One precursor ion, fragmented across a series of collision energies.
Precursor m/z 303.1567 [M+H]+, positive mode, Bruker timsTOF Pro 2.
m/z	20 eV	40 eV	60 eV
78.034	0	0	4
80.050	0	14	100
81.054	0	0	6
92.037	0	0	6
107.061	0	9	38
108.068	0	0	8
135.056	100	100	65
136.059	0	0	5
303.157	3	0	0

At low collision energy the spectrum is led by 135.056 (C7H7N2O+); at high energy, 80.050 (C5H6N+) takes over.
1. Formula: C14H18N6O2
2. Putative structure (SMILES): C(=O)(c1ccc(NC)nc1)N1CCCCC1c1nc(=O)[nH][nH]1
